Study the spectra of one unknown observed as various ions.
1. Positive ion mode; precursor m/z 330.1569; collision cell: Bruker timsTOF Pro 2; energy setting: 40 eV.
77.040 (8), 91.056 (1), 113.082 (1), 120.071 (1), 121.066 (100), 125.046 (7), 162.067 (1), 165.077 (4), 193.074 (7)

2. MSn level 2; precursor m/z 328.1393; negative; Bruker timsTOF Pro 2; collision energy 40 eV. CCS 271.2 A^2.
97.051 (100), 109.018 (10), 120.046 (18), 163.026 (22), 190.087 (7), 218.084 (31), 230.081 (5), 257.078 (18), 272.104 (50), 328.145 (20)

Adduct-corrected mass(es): 329.1496 from 330.1569 as [M+H]+; 329.1466 from 328.1393 as [M-H]-.
From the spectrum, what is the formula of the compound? C16H19N5O3. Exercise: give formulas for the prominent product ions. from the [M-H]- precursor, 218.084 C12H12NO3-; 190.087 C11H12NO2-; 163.026 C6H3N4O2-; 120.046 C7H6NO-; 97.051 C3H5N4-. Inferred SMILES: N(C(=O)C1CC(=O)N(Cc2ccc(OC)cc2)C1)c1nncn1C.
